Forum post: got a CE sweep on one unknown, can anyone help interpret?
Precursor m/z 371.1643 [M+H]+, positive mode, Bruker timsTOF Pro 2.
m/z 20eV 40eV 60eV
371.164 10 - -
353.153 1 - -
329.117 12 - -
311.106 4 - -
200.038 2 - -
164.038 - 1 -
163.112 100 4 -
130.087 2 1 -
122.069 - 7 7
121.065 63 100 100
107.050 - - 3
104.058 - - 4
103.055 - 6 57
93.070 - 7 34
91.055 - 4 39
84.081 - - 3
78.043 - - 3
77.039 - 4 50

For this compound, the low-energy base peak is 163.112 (C11H15O+) and the high-energy base peak is 121.065 (C8H9O+).
formula	C17H26N2O5S
smiles	CC(C)Oc1ccc(CCNS(=O)(=O)N2CCC(C(=O)O)CC2)cc1
